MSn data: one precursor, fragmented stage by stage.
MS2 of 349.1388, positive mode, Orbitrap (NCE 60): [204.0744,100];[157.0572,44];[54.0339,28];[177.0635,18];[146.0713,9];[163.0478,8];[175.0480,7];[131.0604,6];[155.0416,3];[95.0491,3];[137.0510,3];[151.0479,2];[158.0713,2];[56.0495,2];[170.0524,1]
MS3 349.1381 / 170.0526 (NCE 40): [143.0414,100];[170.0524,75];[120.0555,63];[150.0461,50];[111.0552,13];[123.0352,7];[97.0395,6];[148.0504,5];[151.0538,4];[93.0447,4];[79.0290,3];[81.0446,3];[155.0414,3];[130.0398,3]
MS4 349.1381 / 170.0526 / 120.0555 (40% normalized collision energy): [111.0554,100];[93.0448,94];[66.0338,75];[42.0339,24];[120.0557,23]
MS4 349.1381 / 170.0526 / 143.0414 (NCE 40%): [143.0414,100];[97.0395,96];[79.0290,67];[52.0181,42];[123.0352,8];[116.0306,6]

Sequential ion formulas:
C16H16F3N6+, minus C9H10FN3 gives C7H6F2N3+, minus CF2 gives C6H6N3+
C16H16F3N6+, minus C9H10FN3 gives C7H6F2N3+, minus CHN gives C6H5F2N2+
Which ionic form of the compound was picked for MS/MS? [M+H]+
Which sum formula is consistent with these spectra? C16H15F3N6
Translate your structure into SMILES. FC(F)(F)c1cc2n(n1)CCN(Cc1nncn1-c1ccccc1)C2
